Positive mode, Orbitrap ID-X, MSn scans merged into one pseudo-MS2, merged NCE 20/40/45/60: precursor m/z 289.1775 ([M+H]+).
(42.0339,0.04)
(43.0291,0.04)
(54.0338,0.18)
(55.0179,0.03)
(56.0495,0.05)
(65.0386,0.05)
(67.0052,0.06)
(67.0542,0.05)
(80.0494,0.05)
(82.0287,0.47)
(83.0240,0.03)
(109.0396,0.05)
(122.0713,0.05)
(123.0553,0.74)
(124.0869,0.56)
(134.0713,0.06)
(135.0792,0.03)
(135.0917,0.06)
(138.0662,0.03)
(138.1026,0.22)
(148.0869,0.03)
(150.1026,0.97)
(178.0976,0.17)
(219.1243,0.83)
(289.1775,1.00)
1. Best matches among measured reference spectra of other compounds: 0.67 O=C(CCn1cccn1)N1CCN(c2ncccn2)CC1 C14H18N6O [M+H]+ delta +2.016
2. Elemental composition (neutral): C14H20N6O
3. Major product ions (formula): 178.0976 C9H12N3O+, 150.1026 C8H12N3+, 138.1026 C7H12N3+, 135.0917 C8H11N2+, 134.0713 C7H8N3+, 124.0869 C6H10N3+, 123.0553 C6H7N2O+, 54.0338 C3H4N+
4. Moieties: methoxy, piperidine, pyrimidine
5. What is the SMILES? COc1nc(C)cc(N2CCC(c3nncn3C)CC2)n1
